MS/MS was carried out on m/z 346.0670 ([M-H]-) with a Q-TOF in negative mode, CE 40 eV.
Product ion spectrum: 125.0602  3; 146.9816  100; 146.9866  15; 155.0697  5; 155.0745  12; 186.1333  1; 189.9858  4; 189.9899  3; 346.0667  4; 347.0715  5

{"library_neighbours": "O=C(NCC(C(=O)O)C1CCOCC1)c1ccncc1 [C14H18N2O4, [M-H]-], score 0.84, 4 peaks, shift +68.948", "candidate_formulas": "C14H16F3N3S2 (+1.4 ppm), C15H16ClF2NO4 (+2.0 ppm), C10H16ClF6NO3 (+5.7 ppm), C10H19ClFN3O5S (+7.1 ppm); 100 CHNOPSFCl formulas within 10 ppm", "formula": "C15H16ClF2NO4", "fragments": "155.0697 C8H11O3-, 146.9816 C6H2ClF2-, 125.0602 C7H9O2-", "smiles": "O=C(NCC(C(=O)O)C1CCOCC1)c1ccc(F)c(Cl)c1F"}
